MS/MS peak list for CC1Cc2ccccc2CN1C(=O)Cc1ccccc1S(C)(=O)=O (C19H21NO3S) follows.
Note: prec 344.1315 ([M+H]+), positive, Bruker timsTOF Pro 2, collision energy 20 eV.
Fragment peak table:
148.1133 <68.3>(C10H14N+) 169.0329 <50.5>(C8H9O2S+) 197.0277 <43.7>(C9H9O3S+) 344.1323 <100.0>(C19H22NO3S+)
Collision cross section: 178.2
